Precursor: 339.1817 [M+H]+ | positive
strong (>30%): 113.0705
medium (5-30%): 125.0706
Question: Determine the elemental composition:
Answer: C19H22N4O2
Question: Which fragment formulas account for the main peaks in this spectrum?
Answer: 125.0706 C6H9N2O+; 113.0705 C5H9N2O+
Question: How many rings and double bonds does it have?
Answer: 11
Question: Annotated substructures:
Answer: methoxy; urea; benzene ring; pyrazole
Question: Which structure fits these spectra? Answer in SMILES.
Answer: c1c(CNC(=O)NC(C)c2cccc3ccccc23)c(OC)nn1C
Question: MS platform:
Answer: Orbitrap ID-X
Question: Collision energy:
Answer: 15% (normalized)
